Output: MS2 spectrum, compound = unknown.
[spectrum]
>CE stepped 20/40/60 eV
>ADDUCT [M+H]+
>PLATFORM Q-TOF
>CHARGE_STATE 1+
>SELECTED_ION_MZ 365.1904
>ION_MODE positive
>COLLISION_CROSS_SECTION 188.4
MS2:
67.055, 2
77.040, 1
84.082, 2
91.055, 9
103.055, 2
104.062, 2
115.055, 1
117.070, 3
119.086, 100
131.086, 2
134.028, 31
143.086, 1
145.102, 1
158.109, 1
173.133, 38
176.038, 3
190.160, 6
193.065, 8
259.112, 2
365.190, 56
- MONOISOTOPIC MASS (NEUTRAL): 364.1821
- Formula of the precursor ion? C19H29N2O3S+
- Assign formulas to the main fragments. 190.160 C13H20N+, 176.038 C6H10NO3S+, 173.133 C13H17+, 134.028 C4H8NO2S+, 119.086 C9H11+, 117.070 C9H9+, 91.055 C7H7+
- Which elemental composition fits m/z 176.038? C6H10NO3S+
- Name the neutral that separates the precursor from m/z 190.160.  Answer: C6H9NO3S
- Based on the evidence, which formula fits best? C19H28N2O3S
- rdbe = 7
- Which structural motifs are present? amide, sulfonamide, benzene ring
- What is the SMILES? c1cc(C)c(C)cc1C1(CNC(=O)CCN2CCCS2(=O)=O)CCC1
